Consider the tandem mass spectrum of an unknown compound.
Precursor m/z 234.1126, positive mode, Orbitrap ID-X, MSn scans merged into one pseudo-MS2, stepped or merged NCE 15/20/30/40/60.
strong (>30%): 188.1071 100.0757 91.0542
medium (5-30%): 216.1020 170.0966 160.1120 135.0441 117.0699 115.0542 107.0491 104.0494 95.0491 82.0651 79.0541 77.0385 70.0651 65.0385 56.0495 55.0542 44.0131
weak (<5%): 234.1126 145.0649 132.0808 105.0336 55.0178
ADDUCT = [M+H]+
FORMULA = C13H15NO3
SMILES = O=C(O)C(c1ccccc1)N1CCCCC1=O
